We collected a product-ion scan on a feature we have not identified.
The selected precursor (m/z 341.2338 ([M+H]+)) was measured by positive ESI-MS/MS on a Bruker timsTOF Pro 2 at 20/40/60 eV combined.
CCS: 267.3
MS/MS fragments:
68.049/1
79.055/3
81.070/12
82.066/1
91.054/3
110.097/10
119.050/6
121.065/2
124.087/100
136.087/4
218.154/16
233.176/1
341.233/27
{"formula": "C20H28N4O", "groups": "secondary amine, benzene ring", "name": "N-[(5-cyclopropyl-4-methyl-4H-1,2,4-triazol-3-yl)methyl]-2-(3-methylphenoxy)cyclohexan-1-amine", "smiles": "Cc1cccc(OC2CCCCC2NCc2nnc(C3CC3)n2C)c1"}
